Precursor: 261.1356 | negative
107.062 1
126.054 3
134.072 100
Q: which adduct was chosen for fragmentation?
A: [M-H]-
Q: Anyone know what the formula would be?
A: C13H18N4O2
Q: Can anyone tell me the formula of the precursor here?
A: C13H17N4O2-
Q: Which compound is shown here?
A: 1-(2-cyclopropylpyrimidin-5-yl)-3-{[1-(hydroxymethyl)cyclopropyl]methyl}urea
Q: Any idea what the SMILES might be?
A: O=C(NCC1(CO)CC1)Nc1cnc(C2CC2)nc1
Q: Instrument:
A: Bruker timsTOF Pro 2
Q: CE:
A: 20 eV
Q: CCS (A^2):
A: 167.7
